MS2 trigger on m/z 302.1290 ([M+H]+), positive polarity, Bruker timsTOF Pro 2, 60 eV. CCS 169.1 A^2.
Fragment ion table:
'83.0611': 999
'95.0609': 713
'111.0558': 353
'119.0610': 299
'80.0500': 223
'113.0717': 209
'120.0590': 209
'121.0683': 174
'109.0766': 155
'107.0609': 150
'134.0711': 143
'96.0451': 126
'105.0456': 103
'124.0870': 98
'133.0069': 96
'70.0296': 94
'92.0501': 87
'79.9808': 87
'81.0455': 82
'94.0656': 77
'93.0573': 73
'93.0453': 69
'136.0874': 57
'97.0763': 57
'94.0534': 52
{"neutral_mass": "301.1209", "precursor_ion": "C11H20N5O3S+", "fragments": "119.0610 C7H7N2+; 113.0717 C5H9N2O+; 111.0558 C5H7N2O+; 109.0766 C6H9N2+; 107.0609 C6H7N2+; 95.0609 C5H7N2+; 83.0611 C4H7N2+; 80.0500 C5H6N+", "formula": "C11H19N5O3S", "rdbe": "5", "groups": "lactam, sulfonamide, pyrazole", "smiles": "c1cnn(C)c1C1C(NS(=O)(=O)NCC)CC(=O)N1C", "name": "(4R,5R)-4-[(ethylsulfamoyl)amino]-1-methyl-5-(1-methyl-1H-pyrazol-5-yl)pyrrolidin-2-one"}
